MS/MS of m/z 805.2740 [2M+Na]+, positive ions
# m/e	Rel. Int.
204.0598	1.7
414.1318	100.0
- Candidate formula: C23H21NO5
- Assign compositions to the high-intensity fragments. 414.1318 C23H21NNaO5+
- Instrument: Bruker timsTOF Pro 2
- CE: 20/40/60 eV combined
- Collision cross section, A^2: 277.3
